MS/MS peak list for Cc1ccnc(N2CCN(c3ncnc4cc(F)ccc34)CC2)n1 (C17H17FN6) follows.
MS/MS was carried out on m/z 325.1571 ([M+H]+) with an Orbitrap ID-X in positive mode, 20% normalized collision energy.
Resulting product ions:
**intense [above 30% of base peak]** 325.1572 [C17H18FN6+]
**moderate [5-30%]** 162.1025 [C9H12N3+], 190.0775 [C10H9FN3+]
**faint [below 5%]** 163.0978 [C8H11N4+]
